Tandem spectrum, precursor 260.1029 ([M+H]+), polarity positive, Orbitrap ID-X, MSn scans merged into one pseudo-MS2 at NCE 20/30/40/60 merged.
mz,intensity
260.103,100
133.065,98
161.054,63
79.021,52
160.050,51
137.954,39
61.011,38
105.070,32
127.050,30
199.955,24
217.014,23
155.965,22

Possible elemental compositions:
C13H13N3O3 (-0.3 ppm), C9H17F3NO2P (+2.8 ppm), C8H16F3N3OS (-3.8 ppm), C8H13F4N3O2 (+4.8 ppm); 11 CHNOPSFCl formulas within 5 ppm
Predicted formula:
C13H13N3O3
SMILES:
Cn1nc(C(=O)O)cc1C(=O)Nc1ccc(C)cc1
